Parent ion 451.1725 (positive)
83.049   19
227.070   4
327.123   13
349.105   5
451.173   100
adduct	[M+Na]+
candidate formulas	C19H35Cl2FN2OS (+0.4 ppm), C24H28O7 (-0.5 ppm), C19H29ClN4O5 (+1.5 ppm), C17H28N6O5S (-2.1 ppm), C14H30Cl2N8O3 (+3.5 ppm); 76 CHNOPSFCl formulas within 5 ppm
formula	C24H28O7
smiles	CC=C(C)C(=O)OC1C(OC(=O)CC(C)C)c2c(ccc3ccc(=O)oc23)OC1(C)C
name	Praeruptorin E
reported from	Rhinacanthus nasutus
instrument	Orbitrap ID-X
collision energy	NCE 20%
